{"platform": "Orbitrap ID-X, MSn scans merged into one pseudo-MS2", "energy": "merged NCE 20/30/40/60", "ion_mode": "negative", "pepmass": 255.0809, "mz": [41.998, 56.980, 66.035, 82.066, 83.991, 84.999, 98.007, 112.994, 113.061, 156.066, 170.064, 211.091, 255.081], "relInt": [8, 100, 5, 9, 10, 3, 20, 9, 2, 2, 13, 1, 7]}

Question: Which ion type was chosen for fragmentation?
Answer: [M-H]-
Question: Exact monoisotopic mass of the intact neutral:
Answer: 256.0882
Question: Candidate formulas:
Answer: C11H16N2O3S (+0.1 ppm), C10H18ClFO4 (+1.6 ppm), C9H18FO5P (+2.3 ppm); 13 CHNOPSFCl formulas within 5 ppm
Question: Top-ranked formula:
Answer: C11H16N2O3S
Question: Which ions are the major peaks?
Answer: 98.007 C4H4NS-; 83.991 C3H2NS-; 82.066 C5H8N-
Question: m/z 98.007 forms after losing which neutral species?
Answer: C7H11NO3
Question: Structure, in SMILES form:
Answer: Cc1ncc(C(=O)NC(CC(C)C)C(=O)O)s1
